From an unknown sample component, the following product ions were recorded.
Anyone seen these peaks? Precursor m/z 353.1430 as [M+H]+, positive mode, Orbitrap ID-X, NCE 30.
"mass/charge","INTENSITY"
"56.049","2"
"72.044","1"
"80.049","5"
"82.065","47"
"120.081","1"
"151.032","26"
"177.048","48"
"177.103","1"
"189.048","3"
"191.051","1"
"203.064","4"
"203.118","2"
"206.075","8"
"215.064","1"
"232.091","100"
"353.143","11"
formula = C19H20N4OS
smiles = c1ccccc1NC(=O)CN1CCN(c2nc3ccccc3s2)CC1
